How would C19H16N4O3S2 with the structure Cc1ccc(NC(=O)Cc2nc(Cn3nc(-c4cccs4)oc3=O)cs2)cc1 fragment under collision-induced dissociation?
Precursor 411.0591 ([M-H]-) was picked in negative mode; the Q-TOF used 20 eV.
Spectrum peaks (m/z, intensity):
strong (>30%): 166.992 [C6H3N2O2S-] 411.060 [C19H15N4O3S2-]
medium (5-30%): 278.007 284.050
weak (<5%): 150.997 [C6H3N2OS-] 235.001 303.986 [C12H6N3O3S2-] 355.057
